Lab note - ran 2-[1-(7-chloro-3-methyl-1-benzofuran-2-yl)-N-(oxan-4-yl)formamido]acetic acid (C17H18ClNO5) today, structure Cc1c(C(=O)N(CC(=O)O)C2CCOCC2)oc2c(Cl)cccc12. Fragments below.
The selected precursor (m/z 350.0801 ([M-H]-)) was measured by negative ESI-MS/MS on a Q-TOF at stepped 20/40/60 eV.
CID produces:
abundant (> 30 %): m/z 306.0900 [C16H17ClNO3-],350.0789 [C17H17ClNO5-],165.0111 [C9H6ClO-]
less abundant (5–30 %): m/z 179.0269,137.0161 [C8H6Cl-]
low abundance (≤ 5 %): m/z 221.0243,206.0140 [C11H7ClO2-]
Ion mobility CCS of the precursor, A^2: 185.8
